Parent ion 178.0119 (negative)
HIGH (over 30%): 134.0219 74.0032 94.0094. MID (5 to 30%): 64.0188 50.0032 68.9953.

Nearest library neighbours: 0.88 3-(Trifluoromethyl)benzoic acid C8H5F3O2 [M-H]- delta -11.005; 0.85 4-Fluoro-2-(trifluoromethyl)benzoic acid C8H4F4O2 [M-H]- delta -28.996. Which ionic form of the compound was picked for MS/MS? [M-H]-. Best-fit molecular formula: C6H4F3NO2. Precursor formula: C6H3F3NO2-. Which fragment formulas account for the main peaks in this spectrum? 134.0219 C5H3F3N-; 94.0094 C5HFN-; 74.0032 C5N-. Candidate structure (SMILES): O=C(O)c1c[nH]c(C(F)(F)F)c1. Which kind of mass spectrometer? Orbitrap ID-X. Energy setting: NCE 60%.
